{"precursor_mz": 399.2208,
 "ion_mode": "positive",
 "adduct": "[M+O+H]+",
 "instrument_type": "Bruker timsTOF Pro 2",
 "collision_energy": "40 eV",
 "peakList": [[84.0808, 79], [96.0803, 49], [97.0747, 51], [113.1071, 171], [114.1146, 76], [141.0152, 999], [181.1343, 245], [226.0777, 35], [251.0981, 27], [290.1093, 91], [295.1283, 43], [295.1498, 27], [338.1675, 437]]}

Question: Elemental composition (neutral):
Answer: C19H28F2N4O2
Question: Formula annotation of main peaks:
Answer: 338.1675 C17H22F2N3O2+; 141.0152 C7H3F2O+; 113.1071 C6H13N2+
Question: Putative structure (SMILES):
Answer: CN(C)CCN1CCN(C(=O)CCCNC(=O)c2ccc(F)cc2F)CC1
Question: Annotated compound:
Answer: N-(4-{4-[2-(dimethylamino)ethyl]piperazin-1-yl}-4-oxobutyl)-2,4-difluorobenzamide
